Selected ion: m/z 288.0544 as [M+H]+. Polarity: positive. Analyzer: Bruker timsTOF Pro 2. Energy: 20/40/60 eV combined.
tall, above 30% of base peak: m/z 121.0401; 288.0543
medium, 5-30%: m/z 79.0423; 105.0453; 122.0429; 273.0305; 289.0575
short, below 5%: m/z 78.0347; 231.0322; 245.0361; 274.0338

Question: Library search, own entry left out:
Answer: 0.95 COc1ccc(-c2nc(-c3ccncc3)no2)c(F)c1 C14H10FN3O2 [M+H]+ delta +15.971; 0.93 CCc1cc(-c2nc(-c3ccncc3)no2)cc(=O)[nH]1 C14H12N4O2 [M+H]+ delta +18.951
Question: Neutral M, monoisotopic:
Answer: 287.0462
Question: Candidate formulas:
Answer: C14H10ClN3O2 (+3.4 ppm), C12H6F5N3 (-3.7 ppm), C7H4F3N9O (-6.9 ppm), C7H7ClFN9O (+8.8 ppm); 41 CHNOPSFCl formulas within 10 ppm
Question: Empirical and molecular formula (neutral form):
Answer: C14H10ClN3O2
Question: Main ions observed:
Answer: 273.0305 C13H8ClN3O2+, 79.0423 C5H5N+
Question: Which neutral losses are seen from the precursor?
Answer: CH3 (a methyl radical) to 273.0305
Question: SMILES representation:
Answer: COc1ccc(Cl)cc1-c1nc(-c2ccncc2)no1
